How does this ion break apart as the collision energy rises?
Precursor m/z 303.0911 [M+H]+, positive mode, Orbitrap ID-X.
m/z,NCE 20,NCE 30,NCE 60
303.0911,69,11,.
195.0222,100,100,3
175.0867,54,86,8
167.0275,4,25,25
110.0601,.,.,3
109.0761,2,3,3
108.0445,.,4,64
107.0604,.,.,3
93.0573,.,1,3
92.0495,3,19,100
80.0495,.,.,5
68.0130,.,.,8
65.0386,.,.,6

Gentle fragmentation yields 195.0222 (C8H7N2O2S+) as the main ion, while stronger fragmentation makes 92.0495 (C6H6N+) the main ion.
Assigned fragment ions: 195.0222 C8H7N2O2S+; 175.0867 C10H11N2O+; 167.0275 C7H7N2OS+; 92.0495 C6H6N+. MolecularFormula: C14H14N4O2S. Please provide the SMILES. O=C(CC1CSc2nccc(=O)n21)NCc1cccnc1.
